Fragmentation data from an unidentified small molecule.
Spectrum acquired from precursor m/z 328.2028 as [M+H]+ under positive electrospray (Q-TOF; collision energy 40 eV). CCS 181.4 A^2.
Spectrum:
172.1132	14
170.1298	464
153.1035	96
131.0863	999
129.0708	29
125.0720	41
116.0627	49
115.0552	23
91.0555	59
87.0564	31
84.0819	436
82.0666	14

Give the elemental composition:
C19H25N3O2
Inferred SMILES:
O=C(Cc1ccc2c(c1)CCC2)N1CCC(N2CCNC2=O)CC1
